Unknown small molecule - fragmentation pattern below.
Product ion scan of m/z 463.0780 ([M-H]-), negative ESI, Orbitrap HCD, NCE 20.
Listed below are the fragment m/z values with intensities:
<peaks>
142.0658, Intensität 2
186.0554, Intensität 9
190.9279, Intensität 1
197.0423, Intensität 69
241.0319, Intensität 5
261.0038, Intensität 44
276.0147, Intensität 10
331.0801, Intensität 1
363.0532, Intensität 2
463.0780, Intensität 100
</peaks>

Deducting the [M-H]- adduct from the precursor gives 463.0780 + 1.0073 = 464.0853 Da.
Of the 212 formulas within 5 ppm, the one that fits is C24H20N2O4S2 (-2.5 ppm, RDBE 16).
Main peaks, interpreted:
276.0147 C13H10NO2S2-, loss of C11H9NO2
261.0038 C13H9O2S2-, loss of C11H10N2O2
186.0554 C11H8NO2-, loss of C13H11NO2S2
Chemical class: Carboxylic acids and derivatives / Amino acids, peptides, and analogues
The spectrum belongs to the C24H20N2O4S2 compound Cc1ccc(C#Cc2ccc(S(=O)(=O)NC(Cc3c[nH]c4ccccc34)C(=O)O)s2)cc1.
